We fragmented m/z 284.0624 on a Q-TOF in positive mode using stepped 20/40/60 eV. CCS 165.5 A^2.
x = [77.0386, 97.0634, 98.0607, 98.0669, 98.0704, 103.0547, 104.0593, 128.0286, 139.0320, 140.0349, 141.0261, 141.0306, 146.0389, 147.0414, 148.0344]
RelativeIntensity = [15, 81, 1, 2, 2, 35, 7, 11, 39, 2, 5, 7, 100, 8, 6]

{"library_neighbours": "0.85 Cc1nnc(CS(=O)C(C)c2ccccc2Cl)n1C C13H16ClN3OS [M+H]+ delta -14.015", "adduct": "[M+H]+", "formula": "C12H14ClN3OS", "groups": "benzene ring; aryl chloride", "smiles": "c1cc(Cl)ccc1C(C)S(=O)Cc1nncn1C"}
